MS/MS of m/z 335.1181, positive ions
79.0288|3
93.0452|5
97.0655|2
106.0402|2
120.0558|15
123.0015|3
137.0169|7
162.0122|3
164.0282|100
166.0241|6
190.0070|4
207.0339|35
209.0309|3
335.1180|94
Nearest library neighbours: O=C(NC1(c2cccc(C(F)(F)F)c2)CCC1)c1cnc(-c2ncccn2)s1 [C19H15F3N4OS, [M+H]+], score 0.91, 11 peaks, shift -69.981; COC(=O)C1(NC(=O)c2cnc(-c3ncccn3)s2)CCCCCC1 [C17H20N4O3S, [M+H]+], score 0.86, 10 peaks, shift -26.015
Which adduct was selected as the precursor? [M+H]+
Candidate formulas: C15H18N4O3S (+2.6 ppm), C18H14F4N2 (+4.5 ppm), C14H17F3N2O4 (-9.6 ppm); 79 CHNOPSFCl formulas within 10 ppm
Determine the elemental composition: C15H18N4O3S
Can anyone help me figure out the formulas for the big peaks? 207.0339 C8H7N4OS+; 164.0282 C7H6N3S+; 137.0169 C6H5N2S+
Please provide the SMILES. C(=O)(NC1(COC)CCOCC1)c1cnc(-c2ncccn2)s1
Instrument: Bruker timsTOF Pro 2
Energy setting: 20/40/60 eV combined
Collision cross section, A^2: 180.9
